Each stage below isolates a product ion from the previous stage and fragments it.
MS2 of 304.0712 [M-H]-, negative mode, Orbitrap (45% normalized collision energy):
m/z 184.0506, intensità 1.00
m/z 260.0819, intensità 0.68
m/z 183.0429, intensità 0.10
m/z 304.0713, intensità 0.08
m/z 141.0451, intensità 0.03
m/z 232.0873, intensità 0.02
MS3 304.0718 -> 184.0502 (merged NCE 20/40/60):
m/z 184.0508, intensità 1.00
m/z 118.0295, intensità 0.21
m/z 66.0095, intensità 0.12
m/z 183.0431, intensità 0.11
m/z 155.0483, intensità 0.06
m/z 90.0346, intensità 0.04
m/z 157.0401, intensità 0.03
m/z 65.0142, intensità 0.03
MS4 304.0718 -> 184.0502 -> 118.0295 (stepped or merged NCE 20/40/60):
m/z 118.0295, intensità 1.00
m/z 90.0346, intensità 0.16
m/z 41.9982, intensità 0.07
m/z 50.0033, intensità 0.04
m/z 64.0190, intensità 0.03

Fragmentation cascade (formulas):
C17H10N3O3- -(C7H4O2)-> C10H6N3O- -(C3H2N2)-> C7H4NO-
Question: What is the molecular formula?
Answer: C17H11N3O3
Question: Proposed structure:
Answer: O=C(O)c1cccc(Nc2ncnc3c2oc2ccccc23)c1
Question: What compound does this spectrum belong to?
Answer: 3-([1]benzofuro[3,2-d]pyrimidin-4-ylamino)benzoic acid
